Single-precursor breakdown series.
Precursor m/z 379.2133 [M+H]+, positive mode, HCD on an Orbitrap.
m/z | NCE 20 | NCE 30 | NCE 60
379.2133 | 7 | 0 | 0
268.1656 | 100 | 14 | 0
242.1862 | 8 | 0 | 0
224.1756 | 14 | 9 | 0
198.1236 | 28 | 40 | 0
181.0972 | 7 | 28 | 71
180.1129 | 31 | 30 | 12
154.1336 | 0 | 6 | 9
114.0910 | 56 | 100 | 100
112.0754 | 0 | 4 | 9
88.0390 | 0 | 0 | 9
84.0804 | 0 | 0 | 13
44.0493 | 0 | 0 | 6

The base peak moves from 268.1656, C13H22N3O3+, at the lowest energy to 114.0910, C6H12NO+, at the highest.
Question: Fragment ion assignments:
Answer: 268.1656 C13H22N3O3+; 224.1756 C12H22N3O+; 198.1236 C9H16N3O2+; 181.0972 C9H13N2O2+; 180.1129 C9H14N3O+; 114.0910 C6H12NO+; 84.0804 C5H10N+
Question: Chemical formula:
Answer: C19H27FN4O3
Question: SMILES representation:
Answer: CC(C)C(=O)NCCNC(=O)C1CCCN(C(=O)Nc2ccccc2F)C1
